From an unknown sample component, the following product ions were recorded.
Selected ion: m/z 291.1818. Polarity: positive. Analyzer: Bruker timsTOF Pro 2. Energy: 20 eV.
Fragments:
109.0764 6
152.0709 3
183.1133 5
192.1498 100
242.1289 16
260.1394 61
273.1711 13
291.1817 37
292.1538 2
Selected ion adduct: [M+H]+. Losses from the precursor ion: H2O (water) to 273.1711, CH5N (methylamine) to 260.1394. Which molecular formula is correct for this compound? C15H22N4O2. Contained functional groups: amide, aniline nitrogen, pyridine, pyrrolidine. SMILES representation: CNC(=O)CC(=O)N1CCCC1CNc1cccc(C)n1.
